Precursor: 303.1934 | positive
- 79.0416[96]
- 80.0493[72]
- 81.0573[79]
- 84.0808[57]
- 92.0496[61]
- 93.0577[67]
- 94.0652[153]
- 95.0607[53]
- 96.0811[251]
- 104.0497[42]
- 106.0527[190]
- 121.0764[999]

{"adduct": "[M+H]+", "formula": "C15H22N6O", "rdbe": "8", "smiles": "CC(C)c1nnc(CNC(=O)c2cc(N(C)C)ccn2)n1C", "name": "4-(dimethylamino)-N-{[4-methyl-5-(propan-2-yl)-4H-1,2,4-triazol-3-yl]methyl}pyridine-2-carboxamide", "instrument": "Bruker timsTOF Pro 2", "collision_energy": "60 eV", "ccs": "178.6"}
